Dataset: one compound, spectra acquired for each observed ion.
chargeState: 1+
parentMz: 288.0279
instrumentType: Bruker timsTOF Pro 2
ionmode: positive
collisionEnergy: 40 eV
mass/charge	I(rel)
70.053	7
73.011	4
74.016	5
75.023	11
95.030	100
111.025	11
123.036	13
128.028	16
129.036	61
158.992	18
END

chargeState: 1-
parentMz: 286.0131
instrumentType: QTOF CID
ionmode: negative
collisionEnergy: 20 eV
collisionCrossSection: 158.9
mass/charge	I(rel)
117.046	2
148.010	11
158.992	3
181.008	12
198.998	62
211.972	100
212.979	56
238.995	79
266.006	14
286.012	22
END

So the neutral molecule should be 287.0206 from 288.0279 as [M+H]+, 287.0204 from 286.0131 as [M-H]-.
{"formula": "C10H10FN3O2S2", "fragments": "from the [M-H]- precursor, 266.006 C10H8N3O2S2-; 238.995 C9H7N2O2S2-; 158.992 C6H4FO2S-", "smiles": "CCc1nnc(NS(=O)(=O)c2ccccc2F)s1"}
